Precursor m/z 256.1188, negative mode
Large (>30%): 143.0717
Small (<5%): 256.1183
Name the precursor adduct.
[M-H]-
Monoisotopic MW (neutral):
257.1263
Neutral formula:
C12H19NO5
What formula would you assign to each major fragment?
143.0717 C7H11O3-
Please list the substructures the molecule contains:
carboxylic acid; amide; morpholine
Connectivity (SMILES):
CC(OCC1CC1)C(=O)N1CCOCC1C(=O)O
Instrument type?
Bruker timsTOF Pro 2
Energy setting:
20 eV
Collision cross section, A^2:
171.8
